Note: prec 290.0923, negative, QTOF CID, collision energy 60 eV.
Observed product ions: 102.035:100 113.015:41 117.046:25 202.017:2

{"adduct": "[M-H]-", "candidate_formulas": "C12H14ClN7 (-1.2 ppm), C10H18N3O5P (+4.0 ppm), C15H12F3N3 (+4.3 ppm), C13H9N9 (+5.1 ppm); 33 CHNOPSFCl formulas within 10 ppm", "formula": "C15H12F3N3", "precursor_ion": "C15H11F3N3-", "rdbe": "10", "smiles": "CC(Nc1ccc(C(F)(F)F)cn1)c1ccc(C#N)cc1"}
